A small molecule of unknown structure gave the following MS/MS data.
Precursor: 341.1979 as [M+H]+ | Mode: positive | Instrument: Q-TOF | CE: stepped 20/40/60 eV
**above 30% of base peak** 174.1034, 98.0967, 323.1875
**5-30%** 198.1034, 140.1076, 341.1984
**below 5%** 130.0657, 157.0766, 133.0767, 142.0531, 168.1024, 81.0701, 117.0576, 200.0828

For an [M+H]+ ion, the uncharged species has mass 341.1979 - 1.0073 = 340.1906 Da.
Exam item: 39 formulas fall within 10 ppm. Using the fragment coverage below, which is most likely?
C10H26FN8O2P +1.7 ppm, 97%
C19H24N4O2 +2.1 ppm, 100%
C9H22F2N10O2 +3.2 ppm, 96%
We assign C19H24N4O2, which fits the MS/MS peaks best (+2.1 ppm; RDBE = 10).
The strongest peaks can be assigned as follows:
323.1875 C19H23N4O+, loss of water (H2O)
198.1034 C12H12N3+, loss of C7H13NO2
174.1034 C10H12N3+, loss of C9H13NO2
140.1076 C8H14NO+, loss of C11H11N3O
98.0967 C6H12N+, loss of C13H13N3O2
Fragmentation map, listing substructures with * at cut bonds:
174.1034 *Nc1cc(C)n(-c2ccccc2)n1
140.1076 *C1(NC(C)=O)CCCCC1
98.0967 *NC1(*)CCCCC1
Compound: 1-acetamido-N-(5-methyl-1-phenyl-1H-pyrazol-3-yl)cyclohexane-1-carboxamide. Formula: C19H24N4O2. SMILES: CC(=O)NC1(C(=O)Nc2cc(C)n(-c3ccccc3)n2)CCCCC1.
